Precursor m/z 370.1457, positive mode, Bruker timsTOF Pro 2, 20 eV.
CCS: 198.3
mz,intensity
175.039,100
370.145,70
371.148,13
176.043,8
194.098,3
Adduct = [M+H]+
Neutral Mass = 369.1376
Candidate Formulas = C10H23ClF3N5O4 (-1.7 ppm), C21H20FNO4 (+2.1 ppm), C16H23N3O5S (+7.0 ppm), C10H21F5N5O2P (+8.5 ppm), C10H24N7O4PS (+9.8 ppm); 83 CHNOPSFCl formulas within 10 ppm
Formula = C21H20FNO4
Smiles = O=C(O)c1cc2cc(CN3CCC(Oc4ccc(F)cc4)CC3)ccc2o1
